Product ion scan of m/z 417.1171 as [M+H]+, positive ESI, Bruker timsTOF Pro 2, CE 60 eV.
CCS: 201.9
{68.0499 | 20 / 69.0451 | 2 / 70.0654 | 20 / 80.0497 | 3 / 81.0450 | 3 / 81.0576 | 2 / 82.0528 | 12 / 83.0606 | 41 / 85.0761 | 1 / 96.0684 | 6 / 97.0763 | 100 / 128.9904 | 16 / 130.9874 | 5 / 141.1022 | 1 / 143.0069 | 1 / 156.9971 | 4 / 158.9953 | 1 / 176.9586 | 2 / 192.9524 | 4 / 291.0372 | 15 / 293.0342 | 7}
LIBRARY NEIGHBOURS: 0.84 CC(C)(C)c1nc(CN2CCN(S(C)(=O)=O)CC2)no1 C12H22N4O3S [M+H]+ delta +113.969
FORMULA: C17H22ClFN4O3S
FRAGMENTS: 128.9904 C6H3ClF+; 97.0763 C5H9N2+; 83.0606 C4H7N2+; 70.0654 C4H8N+; 68.0499 C4H6N+
SMILES: CC(C)(C)c1nc(CN2CCN(S(=O)(=O)c3ccc(F)c(Cl)c3)CC2)no1
